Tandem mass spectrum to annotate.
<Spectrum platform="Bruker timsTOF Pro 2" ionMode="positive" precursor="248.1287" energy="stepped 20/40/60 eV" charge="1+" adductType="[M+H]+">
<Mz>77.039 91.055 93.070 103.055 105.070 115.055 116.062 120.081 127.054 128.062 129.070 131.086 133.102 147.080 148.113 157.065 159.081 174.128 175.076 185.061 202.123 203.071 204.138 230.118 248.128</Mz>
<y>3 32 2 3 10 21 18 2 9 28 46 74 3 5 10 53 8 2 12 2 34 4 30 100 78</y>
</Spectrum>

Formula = C14H17NO3
Smiles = CCN1C(=O)CC(C(=O)O)C1c1cccc(C)c1
